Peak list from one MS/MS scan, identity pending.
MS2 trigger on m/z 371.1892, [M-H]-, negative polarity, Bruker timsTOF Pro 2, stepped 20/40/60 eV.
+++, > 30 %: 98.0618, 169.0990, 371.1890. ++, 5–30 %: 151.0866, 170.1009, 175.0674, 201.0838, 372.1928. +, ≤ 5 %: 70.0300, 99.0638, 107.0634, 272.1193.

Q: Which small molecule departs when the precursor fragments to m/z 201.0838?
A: C8H14N2O2
Q: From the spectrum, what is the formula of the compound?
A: C20H25FN4O2
Q: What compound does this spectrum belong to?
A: N-{1-[1-(4-fluorophenyl)-5-methyl-1H-pyrazol-4-yl]ethyl}-3-[(2-methylcyclopropyl)formamido]propanamide
Q: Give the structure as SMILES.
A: Cc1c(C(C)NC(=O)CCNC(=O)C2CC2C)cnn1-c1ccc(F)cc1
